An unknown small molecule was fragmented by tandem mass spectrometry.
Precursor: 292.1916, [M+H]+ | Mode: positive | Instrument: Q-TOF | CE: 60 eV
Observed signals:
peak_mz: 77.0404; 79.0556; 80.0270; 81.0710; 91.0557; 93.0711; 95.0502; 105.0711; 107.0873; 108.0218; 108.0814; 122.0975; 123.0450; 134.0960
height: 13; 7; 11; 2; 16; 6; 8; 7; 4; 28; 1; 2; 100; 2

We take [M+H]+, so the intact neutral weighs 292.1916 - 1.0073 = 291.1843 Da.
Against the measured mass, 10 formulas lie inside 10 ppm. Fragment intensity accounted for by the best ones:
C10H25N7OS +0.7 ppm, 69%
C17H25NO3 +3.0 ppm, 100%
C12H26ClN5O +6.0 ppm, 68%
Fragment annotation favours C17H25NO3, with a +3.0 ppm error and RDBE of 6.
Assign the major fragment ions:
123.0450 C7H7O2+, loss of C10H19NO
108.0218 C6H4O2+, loss of C11H22NO
91.0557 C7H7+, loss of C10H19NO3
80.0270 C5H4O+, loss of C12H22NO2
77.0404 C6H5+, loss of C11H21NO3
The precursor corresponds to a C17H25NO3 species with structure CCc1occc1C(=O)N1CCC2(CCC(O)CC2)CC1.
